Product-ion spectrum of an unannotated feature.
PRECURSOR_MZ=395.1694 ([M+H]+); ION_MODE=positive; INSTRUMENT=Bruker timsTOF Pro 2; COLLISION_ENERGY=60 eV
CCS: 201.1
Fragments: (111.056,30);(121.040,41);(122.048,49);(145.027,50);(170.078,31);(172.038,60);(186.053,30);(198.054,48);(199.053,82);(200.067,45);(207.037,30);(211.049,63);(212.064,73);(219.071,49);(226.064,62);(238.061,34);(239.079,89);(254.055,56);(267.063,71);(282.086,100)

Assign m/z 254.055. C11H7F3N3O+. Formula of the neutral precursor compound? C19H21F3N4O2. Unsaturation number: 10. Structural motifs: urea, benzene ring, pyrazole, trifluoromethyl. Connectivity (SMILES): CCc1c(NC(=O)N2CC3(CCOC3)C2)cnn1-c1cccc(C(F)(F)F)c1.
